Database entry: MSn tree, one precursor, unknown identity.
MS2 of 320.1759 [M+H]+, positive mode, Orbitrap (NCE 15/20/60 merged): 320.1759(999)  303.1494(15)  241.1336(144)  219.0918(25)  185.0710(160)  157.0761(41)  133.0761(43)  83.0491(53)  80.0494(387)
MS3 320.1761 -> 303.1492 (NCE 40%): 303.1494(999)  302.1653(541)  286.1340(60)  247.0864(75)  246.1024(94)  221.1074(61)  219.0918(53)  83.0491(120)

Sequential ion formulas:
C20H22N3O+ -(H3N)-> C20H19N2O+
State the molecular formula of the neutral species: C20H21N3O
Structure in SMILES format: CC1(C)CC(=O)C2=C(C1)Nc1ccccc1NC2c1ccccn1
